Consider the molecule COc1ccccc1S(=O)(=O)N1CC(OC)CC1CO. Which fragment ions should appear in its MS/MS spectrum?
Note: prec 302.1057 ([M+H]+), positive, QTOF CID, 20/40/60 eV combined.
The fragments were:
77.039; 100 | 171.011; 70 | 82.066; 46 | 270.080; 24 | 302.106; 24 | 79.055; 24 | 114.092; 18 | 284.096; 17
